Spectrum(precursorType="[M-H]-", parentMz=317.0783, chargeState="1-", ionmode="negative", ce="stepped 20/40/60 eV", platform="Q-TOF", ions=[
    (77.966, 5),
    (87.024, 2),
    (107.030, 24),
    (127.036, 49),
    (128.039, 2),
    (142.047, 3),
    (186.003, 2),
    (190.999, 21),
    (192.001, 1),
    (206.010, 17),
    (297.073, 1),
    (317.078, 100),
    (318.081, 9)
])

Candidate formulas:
C13H16F2N2O3S (+1.9 ppm), C13H11FN6O3 (-6.6 ppm), C19H14N2OS (+9.1 ppm); 73 CHNOPSFCl formulas within 10 ppm
Formula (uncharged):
C13H16F2N2O3S
Which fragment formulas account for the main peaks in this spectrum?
206.010 C7H6F2NO2S-, 190.999 C7H5F2O2S-, 127.036 C7H5F2-, 107.030 C7H4F-, 77.966 NO2S-
Contained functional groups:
lactam, sulfonamide, benzene ring, aryl fluoride
Can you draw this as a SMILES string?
Cc1cc(F)c(S(=O)(=O)NC2CCCCNC2=O)cc1F
